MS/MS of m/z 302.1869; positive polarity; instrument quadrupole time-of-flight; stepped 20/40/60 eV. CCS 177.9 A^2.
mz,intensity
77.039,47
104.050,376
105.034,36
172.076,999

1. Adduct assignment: [M+H]+
2. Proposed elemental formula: C17H23N3O2
3. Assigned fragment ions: 172.076 C11H10NO+, 77.039 C6H5+
4. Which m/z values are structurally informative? 77.039 = phenyl
5. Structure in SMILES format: Cc1nc(-c2ccccc2)oc1CN1CCC(O)(CN)CC1
